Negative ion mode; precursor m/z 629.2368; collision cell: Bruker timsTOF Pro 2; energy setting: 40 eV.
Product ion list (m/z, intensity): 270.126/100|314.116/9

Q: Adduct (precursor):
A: [2M-H]-
Q: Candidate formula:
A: C16H17N3O4
Q: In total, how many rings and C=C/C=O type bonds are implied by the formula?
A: 10
Q: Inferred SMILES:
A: N(Cc1cccc(-n2ccc(C(=O)O)n2)c1)C(=O)C1CCOC1
